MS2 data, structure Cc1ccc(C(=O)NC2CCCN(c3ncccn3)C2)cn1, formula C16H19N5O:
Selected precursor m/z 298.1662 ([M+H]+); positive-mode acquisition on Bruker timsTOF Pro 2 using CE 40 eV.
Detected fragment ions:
idx,peak_mz,rel_int,Annotation
1,162.1029,100,C9H12N3+
2,134.0718,85,C7H8N3+
3,120.0447,59,C7H6NO+
4,92.0499,50,C6H6N+
5,108.0560,49,C5H6N3+
6,203.1178,5,C12H15N2O+
7,160.0883,5,C9H10N3+
8,79.0296,5,C4H3N2+
9,96.0566,4,C4H6N3+
10,106.0406,4,C5H4N3+
11,107.0610,2,C6H7N2+
12,147.0789,2,
